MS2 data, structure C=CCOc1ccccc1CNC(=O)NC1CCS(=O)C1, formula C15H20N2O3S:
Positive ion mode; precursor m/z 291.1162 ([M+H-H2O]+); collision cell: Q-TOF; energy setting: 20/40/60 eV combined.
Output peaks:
85.011:25 <C4H5S+>,91.054:68 <C7H7+>,102.038:100 <C4H8NS+>,107.050:8 <C7H7O+>,119.086:7 <C9H11+>,147.081:29 <C10H11O+>,291.117:4 <C15H19N2O2S+>
Ion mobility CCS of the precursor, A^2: 161.4
